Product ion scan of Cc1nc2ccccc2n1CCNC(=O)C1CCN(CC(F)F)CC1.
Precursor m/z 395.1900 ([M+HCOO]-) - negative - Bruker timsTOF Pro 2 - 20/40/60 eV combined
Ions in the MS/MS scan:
130.053 (23) C8H6N2-
131.061 (999) C8H7N2-
349.185 (963) C18H23F2N4O-
Collision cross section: 210.4
